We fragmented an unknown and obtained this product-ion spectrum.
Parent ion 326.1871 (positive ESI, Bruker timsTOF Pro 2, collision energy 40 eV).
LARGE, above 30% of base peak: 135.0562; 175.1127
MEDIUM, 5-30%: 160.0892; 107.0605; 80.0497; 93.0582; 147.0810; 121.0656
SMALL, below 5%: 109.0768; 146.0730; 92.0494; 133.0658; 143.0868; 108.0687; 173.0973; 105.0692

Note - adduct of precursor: [M+H]+. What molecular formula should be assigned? C19H23N3O2. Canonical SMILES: COc1ccc2c(c1)CCCC2CNC(=O)NCc1ccncc1. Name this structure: 3-[(6-methoxy-1,2,3,4-tetrahydronaphthalen-1-yl)methyl]-1-[(pyridin-4-yl)methyl]urea.
